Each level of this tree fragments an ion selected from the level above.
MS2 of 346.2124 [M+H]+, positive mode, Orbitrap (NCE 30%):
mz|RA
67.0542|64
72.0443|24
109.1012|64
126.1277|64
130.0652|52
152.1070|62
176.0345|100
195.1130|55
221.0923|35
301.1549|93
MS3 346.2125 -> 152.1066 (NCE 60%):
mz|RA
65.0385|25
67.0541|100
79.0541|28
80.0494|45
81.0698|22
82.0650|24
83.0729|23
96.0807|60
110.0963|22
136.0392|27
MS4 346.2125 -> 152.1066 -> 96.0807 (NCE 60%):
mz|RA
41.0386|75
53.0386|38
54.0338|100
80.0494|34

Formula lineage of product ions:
C19H28N3O3+ -(C10H14N2O2)-> C9H14NO+ -(C3H4O)-> C6H10N+
1. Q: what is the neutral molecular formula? C19H27N3O3
2. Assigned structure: COc1ccc(C(=O)N(C)C)cc1NC(=O)N1CCCC1C1CCC1
